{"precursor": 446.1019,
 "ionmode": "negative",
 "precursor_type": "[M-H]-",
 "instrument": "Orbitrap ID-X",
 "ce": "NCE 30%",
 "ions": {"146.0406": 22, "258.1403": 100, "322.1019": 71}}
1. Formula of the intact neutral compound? C21H22FN3O3S2
2. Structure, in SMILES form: CC1=C(c2ccc(F)cc2)S(=O)(=O)N=C1N1CCCN(C(=O)Cc2ccsc2)CC1
3. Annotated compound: 1-{4-[5-(4-FLUOROPHENYL)-4-METHYL-1,1-DIOXIDO-3-ISOTHIAZOLYL]-1,4-DIAZEPAN-1-YL}-2-(3-THIENYL)ETHANONE
